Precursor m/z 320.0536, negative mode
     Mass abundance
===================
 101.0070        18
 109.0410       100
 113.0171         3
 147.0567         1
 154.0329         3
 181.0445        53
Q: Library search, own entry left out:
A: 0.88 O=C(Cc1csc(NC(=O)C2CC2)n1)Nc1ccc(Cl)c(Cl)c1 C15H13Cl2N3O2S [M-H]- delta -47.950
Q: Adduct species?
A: [M-H]-
Q: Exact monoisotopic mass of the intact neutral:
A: 321.0606
Q: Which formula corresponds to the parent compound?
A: C14H15N3O2S2
Q: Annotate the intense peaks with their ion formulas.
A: 181.0445 C8H9N2OS-; 154.0329 C7H8NOS-
Q: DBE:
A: 9
Q: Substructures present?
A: amide; thiophene; thiazole
Q: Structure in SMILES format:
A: C1CC1C(=O)Nc1nc(CC(=O)NCc2cccs2)cs1
Q: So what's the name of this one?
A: N-[4-({[(thiophen-2-yl)methyl]carbamoyl}methyl)-1,3-thiazol-2-yl]cyclopropanecarboxamide
Q: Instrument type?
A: Bruker timsTOF Pro 2
Q: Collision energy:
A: 40 eV
Q: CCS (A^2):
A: 176.3
